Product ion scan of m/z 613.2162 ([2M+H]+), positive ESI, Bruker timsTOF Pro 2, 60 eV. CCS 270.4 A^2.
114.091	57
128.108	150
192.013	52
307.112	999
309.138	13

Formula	C15H18N2O3S
Groups	amide; pyridine; morpholine; thiophene
Smiles	c1cc2c(s1)c(=O)ccn2CC(=O)N1CC(C)OC(C)C1
